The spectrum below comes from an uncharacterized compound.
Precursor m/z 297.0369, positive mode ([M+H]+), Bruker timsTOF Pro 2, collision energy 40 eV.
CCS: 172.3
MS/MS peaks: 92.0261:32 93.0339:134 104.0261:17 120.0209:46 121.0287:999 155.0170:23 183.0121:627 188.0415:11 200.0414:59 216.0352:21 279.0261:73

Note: [M+H]+ assumed; M = 297.0369 - 1.0073 = 296.0296 Da.
Only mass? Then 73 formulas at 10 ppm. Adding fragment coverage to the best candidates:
C8H9FN2O9 +1.4 ppm, 100%
C10H6F2N6OS +1.5 ppm, 100%
C12H12N2O3S2 +2.3 ppm, 100%
C10H17O4PS2 -3.3 ppm, 100%
Both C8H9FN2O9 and C12H12N2O3S2 rationalize the MS/MS pattern to the same extent, and the correct formula is C12H12N2O3S2 (+2.3 ppm, RDBE 8).
Diagnostic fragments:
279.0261 C12H11N2O2S2+, loss of water (H2O)
200.0414 C11H8N2S+, loss of CH5O3S
183.0121 C8H7O3S+, loss of C4H6N2S
Portions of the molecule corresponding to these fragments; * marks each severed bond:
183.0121 *C(=O)c1ccc(S(C)(=O)=O)cc1
We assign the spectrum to 4-methanesulfonyl-N-(4-methyl-1,3-thiazol-2-yl)benzamide, formula C12H12N2O3S2, SMILES Cc1csc(NC(=O)c2ccc(S(C)(=O)=O)cc2)n1.
